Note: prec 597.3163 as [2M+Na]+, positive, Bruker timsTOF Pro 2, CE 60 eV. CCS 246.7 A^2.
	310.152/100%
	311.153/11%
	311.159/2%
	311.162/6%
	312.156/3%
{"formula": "C16H21N3O2", "rdbe": "8"}
